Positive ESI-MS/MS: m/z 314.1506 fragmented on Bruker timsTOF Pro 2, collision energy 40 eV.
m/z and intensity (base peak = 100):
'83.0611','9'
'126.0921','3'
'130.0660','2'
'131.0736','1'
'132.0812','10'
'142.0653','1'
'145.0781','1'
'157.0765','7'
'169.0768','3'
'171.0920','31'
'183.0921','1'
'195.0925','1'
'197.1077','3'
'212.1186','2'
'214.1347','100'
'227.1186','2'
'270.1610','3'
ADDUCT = [M+H]+
FORMULA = C17H19N3O3
FRAGMENTS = 214.1347 C13H16N3+, 171.0920 C11H11N2+, 83.0611 C4H7N2+
RDBE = 10
SMILES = C1CN(c2cncc3ccccc23)CCN1C(=O)C(C)C(=O)O
NAME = 3-[4-(isoquinolin-4-yl)piperazin-1-yl]-2-methyl-3-oxopropanoic acid
